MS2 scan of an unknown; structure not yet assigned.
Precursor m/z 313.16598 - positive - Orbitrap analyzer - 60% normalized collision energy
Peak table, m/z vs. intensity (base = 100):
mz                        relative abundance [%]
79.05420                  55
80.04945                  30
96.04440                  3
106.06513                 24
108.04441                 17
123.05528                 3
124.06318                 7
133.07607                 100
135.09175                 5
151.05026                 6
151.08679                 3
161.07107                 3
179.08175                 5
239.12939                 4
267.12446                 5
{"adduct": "[M+H]+", "formula": "C17H20N4O2", "name": "N-[(2-Ethoxypyridin-4-yl)methyl]-5,6,7,8-tetrahydroquinazoline-4-carboxamide", "smiles": "CCOc1cc(CNC(=O)c2ncnc3c2CCCC3)ccn1"}
